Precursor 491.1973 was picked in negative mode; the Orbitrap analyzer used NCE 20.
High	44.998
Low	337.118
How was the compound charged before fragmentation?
[M+HCOO]-
Neutral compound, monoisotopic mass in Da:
446.1988
What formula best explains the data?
C22H30N4O4S
Structure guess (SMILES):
c1cc(-c2noc(CC)n2)ccc1S(=O)(=O)N1CCC(C(=O)NC2CCCCC2)CC1
Name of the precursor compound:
N-CYCLOHEXYL-1-[4-(5-ETHYL-1,2,4-OXADIAZOL-3-YL)BENZENESULFONYL]PIPERIDINE-4-CARBOXAMIDE
